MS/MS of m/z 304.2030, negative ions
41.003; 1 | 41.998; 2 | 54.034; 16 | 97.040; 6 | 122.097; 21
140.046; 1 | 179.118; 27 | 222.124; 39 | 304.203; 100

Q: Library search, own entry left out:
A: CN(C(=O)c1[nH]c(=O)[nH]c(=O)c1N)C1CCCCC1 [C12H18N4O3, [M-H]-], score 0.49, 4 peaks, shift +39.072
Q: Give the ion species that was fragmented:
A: [M-H]-
Q: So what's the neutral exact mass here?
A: 305.2103
Q: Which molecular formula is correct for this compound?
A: C17H27N3O2
Q: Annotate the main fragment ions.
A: 222.124 C11H16N3O2-, 179.118 C10H15N2O-
Q: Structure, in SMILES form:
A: CNc1cc(=O)n(C2CCCCC2)c(=O)n1C1CCCCC1
Q: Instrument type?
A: Orbitrap ID-X
Q: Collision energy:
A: merged NCE 20/45/60
